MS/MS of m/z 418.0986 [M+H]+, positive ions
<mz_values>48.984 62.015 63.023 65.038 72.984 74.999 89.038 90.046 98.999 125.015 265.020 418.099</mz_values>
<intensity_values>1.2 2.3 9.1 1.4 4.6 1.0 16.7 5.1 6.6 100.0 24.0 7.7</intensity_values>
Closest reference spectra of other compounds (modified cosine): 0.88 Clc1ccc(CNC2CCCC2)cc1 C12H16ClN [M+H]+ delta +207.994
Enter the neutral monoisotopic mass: 417.0914
Empirical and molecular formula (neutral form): C20H20ClN3O3S
Any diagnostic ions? 125.015 = chlorobenzyl
Structural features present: amide; methoxy; thioether; benzene ring; imidazole; aryl chloride
Inferred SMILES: COc1ccc(NC(=O)CSc2nccn2Cc2ccc(Cl)cc2)c(OC)c1
Instrument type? Orbitrap ID-X, MSn scans merged into one pseudo-MS2
CE: merged NCE 20/30/40/60
